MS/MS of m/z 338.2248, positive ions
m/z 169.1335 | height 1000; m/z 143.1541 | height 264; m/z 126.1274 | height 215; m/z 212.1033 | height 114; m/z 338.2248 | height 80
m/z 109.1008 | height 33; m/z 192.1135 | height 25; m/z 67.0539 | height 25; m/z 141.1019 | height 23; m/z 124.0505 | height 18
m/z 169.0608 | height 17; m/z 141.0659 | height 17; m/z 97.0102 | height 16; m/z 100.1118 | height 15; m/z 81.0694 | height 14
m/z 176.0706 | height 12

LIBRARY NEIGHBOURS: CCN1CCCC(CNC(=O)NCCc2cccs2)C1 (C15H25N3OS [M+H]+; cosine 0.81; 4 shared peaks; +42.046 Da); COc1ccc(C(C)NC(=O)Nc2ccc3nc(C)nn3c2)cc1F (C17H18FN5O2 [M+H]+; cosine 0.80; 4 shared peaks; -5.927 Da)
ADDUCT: [M+H]+
FORMULA: C18H28FN3O2
FRAGMENTS: 169.1335 C9H17N2O+; 143.1541 C8H19N2+; 126.1274 C8H16N+; 109.1008 C8H13+
GROUPS: alcohol; tertiary amine; urea; benzene ring; piperidine; aryl fluoride
SMILES: CCN1CCCCC1CNC(=O)NCC(CO)c1ccc(F)cc1
INSTRUMENT: Orbitrap ID-X
COLLISION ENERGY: NCE 30%
